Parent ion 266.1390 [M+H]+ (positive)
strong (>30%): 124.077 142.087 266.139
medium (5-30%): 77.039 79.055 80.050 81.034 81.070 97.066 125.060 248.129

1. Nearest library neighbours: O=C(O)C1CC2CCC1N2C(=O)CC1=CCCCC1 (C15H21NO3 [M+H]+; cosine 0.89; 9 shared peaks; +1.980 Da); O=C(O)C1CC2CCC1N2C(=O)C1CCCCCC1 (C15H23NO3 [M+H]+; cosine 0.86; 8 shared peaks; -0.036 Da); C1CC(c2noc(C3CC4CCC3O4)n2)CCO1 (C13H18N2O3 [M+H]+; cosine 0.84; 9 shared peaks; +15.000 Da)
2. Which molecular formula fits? C14H19NO4
3. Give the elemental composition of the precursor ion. C14H20NO4+
4. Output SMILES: O=C(O)C1CC2CCC1N2C(=O)C1CC2CCC1O2
5. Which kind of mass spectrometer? Bruker timsTOF Pro 2
6. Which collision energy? 20/40/60 eV combined
7. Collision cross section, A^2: 156.1
